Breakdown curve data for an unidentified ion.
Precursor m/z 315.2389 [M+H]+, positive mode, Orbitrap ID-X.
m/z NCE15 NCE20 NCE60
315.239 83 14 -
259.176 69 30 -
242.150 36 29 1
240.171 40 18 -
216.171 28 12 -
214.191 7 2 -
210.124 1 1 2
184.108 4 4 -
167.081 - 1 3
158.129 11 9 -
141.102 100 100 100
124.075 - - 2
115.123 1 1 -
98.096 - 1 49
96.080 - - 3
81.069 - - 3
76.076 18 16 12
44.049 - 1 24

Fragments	259.176 C11H23N4O3+; 242.150 C11H20N3O3+; 240.171 C12H22N3O2+; 216.171 C10H22N3O2+; 158.129 C7H16N3O+; 141.102 C7H13N2O+; 98.096 C6H12N+; 76.076 C3H10NO+
Formula	C15H30N4O3
Smiles	C1CC(CNC(=O)NCCOC)CCN1C(=O)NC(C)(C)C
